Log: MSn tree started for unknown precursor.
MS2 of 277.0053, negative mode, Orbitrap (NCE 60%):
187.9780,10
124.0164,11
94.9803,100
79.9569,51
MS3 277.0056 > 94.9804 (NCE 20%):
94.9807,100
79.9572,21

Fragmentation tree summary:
C6H13O8S2- -(C5H10O5S)-> CH3O3S-
1. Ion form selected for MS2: [M-H]-
2. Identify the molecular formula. C6H14O8S2
3. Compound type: Organic acids and derivatives > Organic sulfonic acids and derivatives > Organosulfonic acids and derivatives
4. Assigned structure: CS(=O)(=O)OCC(O)C(O)COS(C)(=O)=O
5. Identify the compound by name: Treosulfan
